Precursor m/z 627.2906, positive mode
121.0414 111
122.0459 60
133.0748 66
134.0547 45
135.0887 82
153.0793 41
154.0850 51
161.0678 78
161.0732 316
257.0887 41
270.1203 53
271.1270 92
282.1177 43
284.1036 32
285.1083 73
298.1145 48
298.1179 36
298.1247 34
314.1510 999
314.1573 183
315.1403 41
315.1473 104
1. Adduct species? [2M+H]+
2. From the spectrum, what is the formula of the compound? C17H19N3O3
3. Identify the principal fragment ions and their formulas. 314.1510 C17H20N3O3+, 298.1179 C16H16N3O3+, 284.1036 C15H14N3O3+, 154.0850 C8H12NO2+, 133.0748 C8H9N2+, 121.0414 C6H5N2O+
4. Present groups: amide; methoxy; benzene ring; pyridine
5. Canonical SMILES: COc1cc(NC(=O)c2ccc(NC3CC3)nc2)cc(OC)c1
6. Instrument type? Bruker timsTOF Pro 2
7. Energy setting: 60 eV
8. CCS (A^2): 263.9
